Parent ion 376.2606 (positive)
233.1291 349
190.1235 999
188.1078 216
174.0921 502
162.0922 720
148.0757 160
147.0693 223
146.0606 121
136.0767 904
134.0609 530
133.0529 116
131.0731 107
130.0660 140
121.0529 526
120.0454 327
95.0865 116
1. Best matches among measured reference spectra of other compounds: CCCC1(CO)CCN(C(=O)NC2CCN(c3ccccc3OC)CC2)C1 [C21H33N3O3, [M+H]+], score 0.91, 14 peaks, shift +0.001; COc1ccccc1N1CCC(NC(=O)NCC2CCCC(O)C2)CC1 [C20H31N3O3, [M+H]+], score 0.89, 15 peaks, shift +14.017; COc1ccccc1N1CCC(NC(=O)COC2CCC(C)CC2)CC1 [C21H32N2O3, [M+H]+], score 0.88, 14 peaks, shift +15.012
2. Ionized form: [M+H]+
3. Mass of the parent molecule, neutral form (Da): 375.2522
4. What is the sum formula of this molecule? C21H33N3O3
5. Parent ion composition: C21H34N3O3+
6. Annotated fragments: 190.1235 C12H16NO+, 162.0922 C10H12NO+, 136.0767 C8H10NO+
7. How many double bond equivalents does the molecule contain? 7
8. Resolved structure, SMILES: COc1ccccc1N1CCC(NC(=O)N(C)CC2CCCCC2O)CC1
9. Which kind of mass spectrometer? Bruker timsTOF Pro 2
10. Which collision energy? 60 eV
11. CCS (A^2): 194.7
